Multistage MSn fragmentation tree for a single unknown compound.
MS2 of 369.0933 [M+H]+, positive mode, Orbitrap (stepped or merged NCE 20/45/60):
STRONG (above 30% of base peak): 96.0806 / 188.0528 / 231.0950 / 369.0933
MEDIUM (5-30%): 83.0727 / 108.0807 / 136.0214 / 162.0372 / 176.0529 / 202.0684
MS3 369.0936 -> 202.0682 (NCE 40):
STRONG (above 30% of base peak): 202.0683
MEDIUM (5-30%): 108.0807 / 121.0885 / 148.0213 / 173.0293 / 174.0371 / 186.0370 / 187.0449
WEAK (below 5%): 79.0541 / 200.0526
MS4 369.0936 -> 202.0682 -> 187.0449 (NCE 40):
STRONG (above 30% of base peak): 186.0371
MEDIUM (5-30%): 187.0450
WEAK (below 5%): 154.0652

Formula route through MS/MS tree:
C16H21N2O4S2+ -(C4H9NO4S)-> C12H12NS+ -(CH3)-> C11H9NS+
Question: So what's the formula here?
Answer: C16H20N2O4S2
Question: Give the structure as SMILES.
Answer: O=C(O)CS(=O)(=O)CCN1CCC(c2nc3ccccc3s2)CC1
